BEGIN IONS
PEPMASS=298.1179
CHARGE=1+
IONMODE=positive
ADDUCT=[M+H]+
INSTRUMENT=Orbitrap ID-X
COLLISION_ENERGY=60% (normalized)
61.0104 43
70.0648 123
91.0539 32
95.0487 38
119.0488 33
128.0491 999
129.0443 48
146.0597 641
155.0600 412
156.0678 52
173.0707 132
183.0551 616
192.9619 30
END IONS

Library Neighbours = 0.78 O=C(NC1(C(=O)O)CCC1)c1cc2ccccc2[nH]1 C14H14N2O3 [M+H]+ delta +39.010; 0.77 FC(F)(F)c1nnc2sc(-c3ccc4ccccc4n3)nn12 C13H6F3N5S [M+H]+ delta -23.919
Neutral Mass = 297.1113
Candidate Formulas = C16H15N3O3 (-2.4 ppm), C9H12FN9O2 (+2.8 ppm), C9H20FN5OS2 (+4.4 ppm); 16 CHNOPSFCl formulas within 5 ppm
Formula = C16H15N3O3
Rdbe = 11
Smiles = O=C(O)C1CCCN1C(=O)c1ccc(-c2cncnc2)cc1
